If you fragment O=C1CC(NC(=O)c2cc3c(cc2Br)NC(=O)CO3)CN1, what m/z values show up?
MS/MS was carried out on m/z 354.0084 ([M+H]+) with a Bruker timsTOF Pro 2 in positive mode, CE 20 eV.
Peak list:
84.045 = 81 C4H6NO+ | 149.048 = 4 C8H7NO2+ | 253.945 = 30 C9H5BrNO3+ | 270.972 = 100 C9H8BrN2O3+ | 354.009 = 10 C13H13BrN3O4+
CCS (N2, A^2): 176.9
